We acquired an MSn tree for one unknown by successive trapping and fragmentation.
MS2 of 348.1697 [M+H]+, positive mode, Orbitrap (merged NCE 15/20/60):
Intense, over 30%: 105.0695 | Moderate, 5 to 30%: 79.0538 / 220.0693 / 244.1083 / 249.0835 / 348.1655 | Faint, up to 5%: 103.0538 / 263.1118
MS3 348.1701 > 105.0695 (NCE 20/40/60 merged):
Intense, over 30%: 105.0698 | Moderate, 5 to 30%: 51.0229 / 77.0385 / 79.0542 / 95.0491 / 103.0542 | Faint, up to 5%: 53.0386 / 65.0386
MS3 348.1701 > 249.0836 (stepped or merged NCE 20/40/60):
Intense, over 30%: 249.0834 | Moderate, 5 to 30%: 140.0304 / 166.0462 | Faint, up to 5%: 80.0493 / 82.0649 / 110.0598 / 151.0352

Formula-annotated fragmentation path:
C21H22N3O2+ -(C13H13N3O2)-> C8H9+
- Predicted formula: C21H21N3O2
- SMILES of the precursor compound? Cc1ccc(Cn2nc(C(=O)NC(C)c3ccccc3)ccc2=O)cc1
